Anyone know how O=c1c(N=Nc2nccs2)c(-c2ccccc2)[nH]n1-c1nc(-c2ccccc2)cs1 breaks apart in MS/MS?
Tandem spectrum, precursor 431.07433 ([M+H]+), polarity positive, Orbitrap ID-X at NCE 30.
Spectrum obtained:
mz=104.04931; intensity=42
mz=129.03336; intensity=100
mz=187.03242; intensity=54
mz=205.04292; intensity=30
mz=262.06827; intensity=9
mz=290.07416; intensity=4
mz=319.07718; intensity=8
mz=346.07501; intensity=48
